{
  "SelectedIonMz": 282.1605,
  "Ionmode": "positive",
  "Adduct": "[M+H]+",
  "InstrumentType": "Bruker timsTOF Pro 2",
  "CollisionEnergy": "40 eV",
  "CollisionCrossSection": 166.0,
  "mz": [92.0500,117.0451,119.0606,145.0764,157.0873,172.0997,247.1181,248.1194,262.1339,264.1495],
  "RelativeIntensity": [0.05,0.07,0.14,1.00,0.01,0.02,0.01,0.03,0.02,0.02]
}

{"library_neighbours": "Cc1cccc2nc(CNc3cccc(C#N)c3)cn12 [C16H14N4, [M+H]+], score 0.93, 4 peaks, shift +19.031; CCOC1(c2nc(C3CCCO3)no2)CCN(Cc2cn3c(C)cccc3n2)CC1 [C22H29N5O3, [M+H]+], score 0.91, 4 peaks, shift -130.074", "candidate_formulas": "C17H19N3O (+1.5 ppm), C7H20FN9S (-5.0 ppm), C16H24ClNO (-5.0 ppm), C12H25FNO3P (-8.5 ppm), C11H24ClN3O3 (+9.3 ppm); 15 CHNOPSFCl formulas within 10 ppm", "formula": "C17H19N3O", "precursor_ion": "C17H20N3O+", "fragments": "145.0764 C9H9N2+; 119.0606 C7H7N2+; 117.0451 C7H5N2+; 92.0500 C6H6N+", "smiles": "n12cc(CNc3cc(CO)ccc3C)nc1cccc2C"}
